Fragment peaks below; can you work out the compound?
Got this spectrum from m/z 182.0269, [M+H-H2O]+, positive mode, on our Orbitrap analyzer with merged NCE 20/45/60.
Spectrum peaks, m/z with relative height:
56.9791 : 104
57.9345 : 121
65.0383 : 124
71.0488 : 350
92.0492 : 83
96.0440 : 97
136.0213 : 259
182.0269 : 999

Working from [M+H-H2O]+: M = 182.0269 + 17.0033 = 199.0302 Da.
Filtering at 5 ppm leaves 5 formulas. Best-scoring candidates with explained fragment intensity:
C8H9NO3S -0.6 ppm, 89%
C6H3F2N5O -1.9 ppm, 0%
C5H7F2NO5 +4.8 ppm, 19%
Result: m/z 71.0488 explained (C4H7O+, C8H9NO3S); not explained (C5H7F2NO5).
C8H9NO3S accounts for the largest share of fragment intensity and is selected (-0.6 ppm, RDBE 5).
Peak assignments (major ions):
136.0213 C7H6NS+, loss of formic acid (or H2O + CO) (CH2O2)
71.0488 C4H7O+, loss of C4HNOS
Fragment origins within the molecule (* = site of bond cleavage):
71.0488 *C1CCCO1
It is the C8H9NO3S compound drawn as c1sc(C2CCCO2)nc1C(=O)O.
